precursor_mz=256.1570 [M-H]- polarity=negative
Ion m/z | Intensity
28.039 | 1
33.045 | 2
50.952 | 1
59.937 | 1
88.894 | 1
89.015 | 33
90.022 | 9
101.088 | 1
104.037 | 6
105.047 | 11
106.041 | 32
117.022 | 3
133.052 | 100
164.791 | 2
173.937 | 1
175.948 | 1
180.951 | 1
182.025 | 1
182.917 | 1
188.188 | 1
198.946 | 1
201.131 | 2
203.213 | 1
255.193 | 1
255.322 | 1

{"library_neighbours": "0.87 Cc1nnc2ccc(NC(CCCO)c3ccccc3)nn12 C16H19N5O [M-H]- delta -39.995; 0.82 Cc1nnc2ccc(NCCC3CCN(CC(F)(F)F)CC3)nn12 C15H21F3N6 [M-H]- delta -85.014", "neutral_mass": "257.1640", "formula": "C14H19N5", "fragments": "133.052 C6H5N4-; 117.022 C5HN4-", "smiles": "Cc1nnc2ccc(NCCC3=CCCCC3)nn12", "instrument": "Bruker timsTOF Pro 2", "collision_energy": "60 eV", "ccs": "167.8"}
